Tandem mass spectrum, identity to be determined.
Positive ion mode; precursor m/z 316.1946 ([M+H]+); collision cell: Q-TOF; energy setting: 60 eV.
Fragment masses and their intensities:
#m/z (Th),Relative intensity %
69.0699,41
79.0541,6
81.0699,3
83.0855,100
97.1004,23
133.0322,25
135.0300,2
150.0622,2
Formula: C16H29NO3S
Smiles: CCCCC1CCC(C(=O)NCC2CCS(=O)(=O)C2)CC1
